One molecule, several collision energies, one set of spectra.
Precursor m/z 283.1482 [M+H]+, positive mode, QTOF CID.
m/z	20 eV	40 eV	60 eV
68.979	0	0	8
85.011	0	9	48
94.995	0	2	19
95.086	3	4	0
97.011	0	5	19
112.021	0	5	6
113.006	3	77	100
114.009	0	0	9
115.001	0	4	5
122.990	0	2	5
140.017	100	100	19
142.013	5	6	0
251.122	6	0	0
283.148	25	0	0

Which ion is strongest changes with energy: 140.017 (C6H6NOS+) at the low end, 113.006 (C5H5OS+) at the high end.
Question: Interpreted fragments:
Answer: 140.017 C6H6NOS+, 113.006 C5H5OS+, 97.011 C5H5S+, 94.995 C5H3S+, 85.011 C4H5S+
Question: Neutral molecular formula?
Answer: C14H22N2O2S
Question: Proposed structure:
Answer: C1CCCC(OC)C(NCc2cc(C(N)=O)cs2)C1
